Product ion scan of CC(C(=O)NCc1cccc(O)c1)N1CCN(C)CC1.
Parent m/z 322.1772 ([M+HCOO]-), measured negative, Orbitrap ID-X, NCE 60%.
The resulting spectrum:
41.9981,11
44.9977,100
70.0293,11
93.0340,4
106.0419,6
120.0450,11
121.0290,3
122.0607,5
148.0399,3
170.1293,15
176.0711,8
276.1712,11
